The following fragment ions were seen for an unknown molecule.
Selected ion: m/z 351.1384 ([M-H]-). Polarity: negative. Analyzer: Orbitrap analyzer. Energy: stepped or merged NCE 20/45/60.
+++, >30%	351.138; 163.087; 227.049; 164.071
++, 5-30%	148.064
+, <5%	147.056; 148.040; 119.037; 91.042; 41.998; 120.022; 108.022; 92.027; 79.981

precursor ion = C17H23N2O4S-
fragments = 227.049 C9H11N2O3S-
formula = C17H24N2O4S
smiles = CN(C)C(=O)c1ccc(S(=O)(=O)NC(=O)C2C(C)(C)C2(C)C)cc1
